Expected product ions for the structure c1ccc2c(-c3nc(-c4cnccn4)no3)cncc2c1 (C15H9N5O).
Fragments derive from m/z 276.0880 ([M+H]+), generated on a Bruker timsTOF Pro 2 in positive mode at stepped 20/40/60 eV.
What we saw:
strong (> 30 %) at m/z 128.0507 [C9H6N+] 156.0460 276.0883 [C15H10N5O+].
medium (5–30 %) at m/z 101.0393 102.0445.
weak (≤ 5 %) at m/z 77.0390 [C6H5+] 146.0612.
Collision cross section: 165.7
